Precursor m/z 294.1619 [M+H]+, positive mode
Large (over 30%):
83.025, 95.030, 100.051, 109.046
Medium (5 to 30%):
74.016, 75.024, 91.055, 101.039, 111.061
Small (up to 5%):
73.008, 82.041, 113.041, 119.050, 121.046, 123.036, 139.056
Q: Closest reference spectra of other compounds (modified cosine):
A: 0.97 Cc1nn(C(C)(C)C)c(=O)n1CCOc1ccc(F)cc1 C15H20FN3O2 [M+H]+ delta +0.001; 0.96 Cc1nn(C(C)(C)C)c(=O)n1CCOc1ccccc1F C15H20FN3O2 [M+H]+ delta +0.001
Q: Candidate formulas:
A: C15H20FN3O2 (+2.3 ppm), C15H23N3OS (-5.3 ppm), C10H23N5O3S (+8.4 ppm); 14 CHNOPSFCl formulas within 10 ppm
Q: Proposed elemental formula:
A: C15H20FN3O2
Q: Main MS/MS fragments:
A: 109.046 C7H6F+; 100.051 C3H6N3O+; 95.030 C6H4F+
Q: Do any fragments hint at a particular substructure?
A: 109.046 = fluorobenzyl
Q: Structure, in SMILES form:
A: Cc1nn(C(C)(C)C)c(=O)n1CCOc1cccc(F)c1
Q: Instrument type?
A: Bruker timsTOF Pro 2
Q: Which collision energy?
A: 60 eV
Q: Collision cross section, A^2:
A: 164.9
